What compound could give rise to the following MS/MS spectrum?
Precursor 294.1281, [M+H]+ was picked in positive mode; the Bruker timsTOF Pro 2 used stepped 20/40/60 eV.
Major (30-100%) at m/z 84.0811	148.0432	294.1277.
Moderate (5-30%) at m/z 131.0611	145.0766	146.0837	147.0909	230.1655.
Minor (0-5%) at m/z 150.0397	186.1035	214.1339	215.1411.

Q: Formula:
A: C14H19N3O2S
Q: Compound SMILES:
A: Cc1cc2ncn(S(=O)(=O)N3CCCCC3)c2cc1C
